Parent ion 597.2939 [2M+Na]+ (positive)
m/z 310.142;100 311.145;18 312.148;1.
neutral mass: 287.1521
formula: C17H21NO3
fragments: 310.142 C17H21NNaO3+
rdbe: 8
instrument: Bruker timsTOF Pro 2
collision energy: 20 eV
ccs: 224.1
